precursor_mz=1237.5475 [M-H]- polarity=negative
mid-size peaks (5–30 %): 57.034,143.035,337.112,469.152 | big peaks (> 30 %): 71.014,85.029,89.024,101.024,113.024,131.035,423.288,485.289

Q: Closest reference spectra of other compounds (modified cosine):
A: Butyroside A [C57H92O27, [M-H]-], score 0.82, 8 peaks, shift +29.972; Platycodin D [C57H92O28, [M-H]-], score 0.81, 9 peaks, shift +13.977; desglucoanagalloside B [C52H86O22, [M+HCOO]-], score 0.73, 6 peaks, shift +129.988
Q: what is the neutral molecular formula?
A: C57H90O29
Q: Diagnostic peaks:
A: 113.024 = hexuronic-acid or hexose ring fragment
Q: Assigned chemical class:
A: Prenol lipids / Terpene glycosides
Q: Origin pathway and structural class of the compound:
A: Terpenoids > Triterpenoids > Oleanane triterpenoids
Q: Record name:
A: Platyconic acid A
Q: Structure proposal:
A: CC1OC(OC2C(OC(=O)C34CCC(C)(C)CC3C3=CCC5C6(C)CC(O)C(OC7OC(CO)C(O)C(O)C7O)C(CO)(C(=O)O)C6CCC5(C)C3(C)CC4O)OCC(O)C2O)C(O)C(O)C1OC1OCC(O)C(OC2OCC(O)(CO)C2O)C1O
Q: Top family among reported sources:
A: Campanulaceae
Q: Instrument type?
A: Orbitrap ID-X, MSn scans merged into one pseudo-MS2
Q: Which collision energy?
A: merged NCE 20/40/45/60
